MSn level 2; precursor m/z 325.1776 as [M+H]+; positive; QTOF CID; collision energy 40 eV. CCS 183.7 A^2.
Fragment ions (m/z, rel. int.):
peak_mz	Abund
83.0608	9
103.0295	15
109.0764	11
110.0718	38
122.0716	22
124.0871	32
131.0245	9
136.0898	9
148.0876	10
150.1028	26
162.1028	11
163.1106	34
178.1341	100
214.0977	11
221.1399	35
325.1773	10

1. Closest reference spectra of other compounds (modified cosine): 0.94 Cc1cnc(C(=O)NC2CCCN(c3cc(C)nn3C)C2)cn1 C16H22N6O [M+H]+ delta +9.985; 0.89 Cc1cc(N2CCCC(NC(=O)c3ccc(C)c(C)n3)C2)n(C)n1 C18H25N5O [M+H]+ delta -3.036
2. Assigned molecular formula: C17H20N6O
3. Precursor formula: C17H21N6O+
4. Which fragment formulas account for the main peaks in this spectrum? 221.1399 C11H17N4O+; 178.1341 C10H16N3+; 110.0718 C5H8N3+
5. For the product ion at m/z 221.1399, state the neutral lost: C6H4N2
6. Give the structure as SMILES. Cc1cc(N2CCCC(NC(=O)c3cc(C#N)ccn3)C2)n(C)n1
